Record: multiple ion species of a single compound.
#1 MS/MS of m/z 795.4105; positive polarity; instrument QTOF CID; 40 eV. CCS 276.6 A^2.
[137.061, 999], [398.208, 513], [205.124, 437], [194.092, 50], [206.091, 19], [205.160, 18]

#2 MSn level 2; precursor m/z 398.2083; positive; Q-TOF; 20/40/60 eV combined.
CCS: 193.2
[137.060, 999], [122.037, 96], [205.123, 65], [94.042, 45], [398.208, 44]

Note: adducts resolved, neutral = 397.2016 from 795.4105 as [2M+H]+; 397.2010 from 398.2083 as [M+H]+.
- Neutral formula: C22H27N3O4
- Label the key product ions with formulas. from the [M+H]+ precursor, 205.123 C13H17O2+; 137.060 C8H9O2+
- Give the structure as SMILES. COc1cc(CNC(=O)c2ncoc2C2C3CNC2C3)ccc1OC1CCCC1
- Which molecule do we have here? 5-{2-azabicyclo[2.1.1]hexan-5-yl}-N-{[4-(cyclopentyloxy)-3-methoxyphenyl]methyl}-1,3-oxazole-4-carboxamide
